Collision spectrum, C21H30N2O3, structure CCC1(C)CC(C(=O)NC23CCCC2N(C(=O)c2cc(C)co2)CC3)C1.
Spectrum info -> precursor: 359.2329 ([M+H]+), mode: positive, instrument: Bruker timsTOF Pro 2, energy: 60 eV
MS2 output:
ABUNDANT (over 30%): 109.029 [C6H5O2+]
LESS ABUNDANT (5 to 30%): 77.040 [C6H5+],91.055 [C7H7+],93.071 [C7H9+],126.056 [C6H8NO2+]
LOW ABUNDANCE (up to 5%): 110.097 [C7H12N+]
